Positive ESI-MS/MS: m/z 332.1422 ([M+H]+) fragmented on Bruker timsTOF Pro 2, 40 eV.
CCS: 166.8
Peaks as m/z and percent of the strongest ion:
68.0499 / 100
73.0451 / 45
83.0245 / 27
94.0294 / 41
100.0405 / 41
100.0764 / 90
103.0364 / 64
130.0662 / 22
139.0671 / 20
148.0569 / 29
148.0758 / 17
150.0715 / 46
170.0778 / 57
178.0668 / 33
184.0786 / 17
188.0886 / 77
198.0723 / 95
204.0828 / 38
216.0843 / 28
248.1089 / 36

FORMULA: C14H19F2N3O4
SMILES: COC1CC(c2nc(C)no2)N(C(=O)C(F)(F)C2(O)CCC2)C1
